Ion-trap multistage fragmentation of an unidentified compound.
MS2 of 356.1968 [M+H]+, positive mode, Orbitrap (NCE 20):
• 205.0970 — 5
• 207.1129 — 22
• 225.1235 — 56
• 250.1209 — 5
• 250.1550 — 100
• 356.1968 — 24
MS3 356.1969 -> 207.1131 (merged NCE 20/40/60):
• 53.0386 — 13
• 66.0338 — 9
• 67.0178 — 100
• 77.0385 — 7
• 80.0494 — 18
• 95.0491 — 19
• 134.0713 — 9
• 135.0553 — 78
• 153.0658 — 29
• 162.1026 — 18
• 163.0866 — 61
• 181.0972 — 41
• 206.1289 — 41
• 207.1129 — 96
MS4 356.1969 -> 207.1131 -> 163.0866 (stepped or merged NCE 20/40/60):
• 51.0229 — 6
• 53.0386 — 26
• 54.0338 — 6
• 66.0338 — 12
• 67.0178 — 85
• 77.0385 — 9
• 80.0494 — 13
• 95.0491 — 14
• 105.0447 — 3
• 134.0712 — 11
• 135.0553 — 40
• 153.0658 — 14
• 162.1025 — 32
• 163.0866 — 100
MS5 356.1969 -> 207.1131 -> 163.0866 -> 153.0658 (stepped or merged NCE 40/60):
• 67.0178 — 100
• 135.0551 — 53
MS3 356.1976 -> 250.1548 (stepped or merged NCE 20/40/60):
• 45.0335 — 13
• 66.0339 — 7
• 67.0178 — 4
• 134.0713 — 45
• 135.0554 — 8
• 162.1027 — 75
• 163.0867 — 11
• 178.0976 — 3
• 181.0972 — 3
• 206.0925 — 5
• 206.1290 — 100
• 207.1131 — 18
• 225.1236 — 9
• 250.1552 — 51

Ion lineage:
C20H26N3O3+ -(C9H11NO)-> C11H15N2O2+ -(C2H4O)-> C9H11N2O+
C20H26N3O3+ -(C7H6O)-> C13H20N3O2+
Question: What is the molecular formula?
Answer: C20H25N3O3
Question: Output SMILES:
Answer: C1c2ccccc2OCCN1C(=O)c1nn(CC)c2c1CC(C)OC2C
